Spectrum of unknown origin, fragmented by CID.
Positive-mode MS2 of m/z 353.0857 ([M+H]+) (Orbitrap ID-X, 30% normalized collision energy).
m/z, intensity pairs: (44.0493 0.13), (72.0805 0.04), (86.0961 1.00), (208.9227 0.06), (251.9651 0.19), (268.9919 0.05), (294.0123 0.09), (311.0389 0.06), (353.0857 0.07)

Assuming [M+H]+, subtracting the adduct gives 353.0857 - 1.0073 = 352.0784 Da for the neutral.
5 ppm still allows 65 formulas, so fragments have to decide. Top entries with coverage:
C8H19F2N4O5PS +0.7 ppm, 36%
C14H22Cl2N2O2S +1.5 ppm, 36%
C13H22ClN2O3PS +2.0 ppm, 36%
C9H21FN2O7S2 +2.8 ppm, 36%
Although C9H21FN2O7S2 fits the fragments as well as C14H22Cl2N2O2S does, the formula is C14H22Cl2N2O2S (+1.5 ppm, RDBE 4).
Sub-formulas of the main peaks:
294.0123 C11H14Cl2NO2S+, loss of C3H9N
251.9651 C8H8Cl2NO2S+, loss of C6H15N
208.9227 C6H3Cl2O2S+, loss of C8H20N2
86.0961 C5H12N+, loss of C9H11Cl2NO2S
44.0493 C2H6N+, loss of C12H17Cl2NO2S
Hence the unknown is CC(C)NCCN(C(C)C)S(=O)(=O)c1ccc(Cl)cc1Cl, corresponding to C14H22Cl2N2O2S.
